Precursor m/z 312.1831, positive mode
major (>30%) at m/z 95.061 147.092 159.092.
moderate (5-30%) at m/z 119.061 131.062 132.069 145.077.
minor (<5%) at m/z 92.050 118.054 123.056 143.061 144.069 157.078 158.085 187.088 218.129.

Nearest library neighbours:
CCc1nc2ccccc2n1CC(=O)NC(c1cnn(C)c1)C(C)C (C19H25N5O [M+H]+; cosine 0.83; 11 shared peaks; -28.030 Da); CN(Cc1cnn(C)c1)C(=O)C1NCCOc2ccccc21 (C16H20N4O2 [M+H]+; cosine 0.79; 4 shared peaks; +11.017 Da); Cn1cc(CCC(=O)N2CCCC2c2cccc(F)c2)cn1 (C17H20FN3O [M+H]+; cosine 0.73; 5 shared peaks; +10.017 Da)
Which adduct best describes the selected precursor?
[M+H]+
MolecularFormula:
C17H21N5O
Fragment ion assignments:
159.092 C10H11N2+, 147.092 C9H11N2+, 145.077 C9H9N2+, 144.069 C9H8N2+, 132.069 C8H8N2+, 131.062 C8H7N2+, 119.061 C7H7N2+, 95.061 C5H7N2+
Annotated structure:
CCc1nc2ccccc2n1CC(=O)N(C)Cc1cnn(C)c1
Can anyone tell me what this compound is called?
2-(2-ethyl-1H-1,3-benzodiazol-1-yl)-N-methyl-N-[(1-methyl-1H-pyrazol-4-yl)methyl]acetamide
Instrument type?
Bruker timsTOF Pro 2
Which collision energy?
60 eV
Collision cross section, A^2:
174.9
